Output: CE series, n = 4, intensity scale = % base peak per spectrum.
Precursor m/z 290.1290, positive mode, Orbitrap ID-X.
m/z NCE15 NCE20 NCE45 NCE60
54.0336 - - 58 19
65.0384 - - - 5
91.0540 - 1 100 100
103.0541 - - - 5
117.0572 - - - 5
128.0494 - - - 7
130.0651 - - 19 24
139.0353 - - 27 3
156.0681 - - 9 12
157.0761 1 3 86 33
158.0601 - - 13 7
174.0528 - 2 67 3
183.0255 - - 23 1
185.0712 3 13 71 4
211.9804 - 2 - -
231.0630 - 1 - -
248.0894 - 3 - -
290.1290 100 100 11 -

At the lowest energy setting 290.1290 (C18H16N3O+) is the base peak; at the highest, 91.0540 (C7H7+) is.
Adduct	[M+H]+
Fragments	185.0712 C11H9N2O+, 157.0761 C10H9N2+, 156.0681 C10H8N2+, 91.0540 C7H7+
Formula	C18H15N3O
Smiles	O=C(NCc1ccccc1)c1cnnc(-c2ccccc2)c1
